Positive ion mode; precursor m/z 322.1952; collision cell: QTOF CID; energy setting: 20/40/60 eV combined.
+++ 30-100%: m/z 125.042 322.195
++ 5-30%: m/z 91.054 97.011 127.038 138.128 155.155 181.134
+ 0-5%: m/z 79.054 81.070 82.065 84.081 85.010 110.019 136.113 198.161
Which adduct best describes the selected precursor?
[M+H]+
Formula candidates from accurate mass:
C17H27N3OS (+1.4 ppm), C15H29FNO3P (+3.2 ppm), C10H24FN9S (+6.2 ppm); 18 CHNOPSFCl formulas within 10 ppm
Which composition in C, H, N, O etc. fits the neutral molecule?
C17H27N3OS
Elucidated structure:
C(=C)(C)CN1CCC(NC(=O)NC(C)c2ccc(C)s2)CC1
